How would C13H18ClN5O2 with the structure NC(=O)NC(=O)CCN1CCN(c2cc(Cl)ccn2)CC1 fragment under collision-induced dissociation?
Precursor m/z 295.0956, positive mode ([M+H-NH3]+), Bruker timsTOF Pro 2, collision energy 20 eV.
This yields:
> 30 %: [155.0378 210.0793 295.0960]
5–30 %: [181.0522]
≤ 5 %: [141.0654 198.0797]
Ion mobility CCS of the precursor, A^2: 170.0
